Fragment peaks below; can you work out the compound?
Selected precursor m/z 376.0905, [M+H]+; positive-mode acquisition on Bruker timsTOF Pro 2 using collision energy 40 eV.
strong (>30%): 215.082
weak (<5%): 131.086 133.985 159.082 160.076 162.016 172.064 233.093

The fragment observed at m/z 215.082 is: C12H11N2O2+
Which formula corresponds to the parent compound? C16H17N5O2S2
What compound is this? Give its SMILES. CCSc1nnc(NC(=O)c2cc(-c3ccc(C)c(C)c3O)n[nH]2)s1
Give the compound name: N-[5-(ethylsulfanyl)-1,3,4-thiadiazol-2-yl]-3-(2-hydroxy-3,4-dimethylphenyl)-1H-pyrazole-5-carboxamide
